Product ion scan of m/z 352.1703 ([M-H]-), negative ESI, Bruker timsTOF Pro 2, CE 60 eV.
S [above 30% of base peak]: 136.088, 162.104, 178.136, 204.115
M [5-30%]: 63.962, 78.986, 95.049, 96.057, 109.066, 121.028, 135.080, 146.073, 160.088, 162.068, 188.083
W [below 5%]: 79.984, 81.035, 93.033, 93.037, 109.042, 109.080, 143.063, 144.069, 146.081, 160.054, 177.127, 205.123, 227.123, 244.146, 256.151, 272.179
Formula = C17H27N3O3S
Rdbe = 6
Groups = amide, sulfone, pyrazole
Smiles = CC1(C)C(c2cc(NC(=O)CC3CCCS(=O)(=O)C3)[nH]n2)C1(C)C
Name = 2-(1,1-dioxo-1lambda6-thian-3-yl)-N-[3-(2,2,3,3-tetramethylcyclopropyl)-1H-pyrazol-5-yl]acetamide
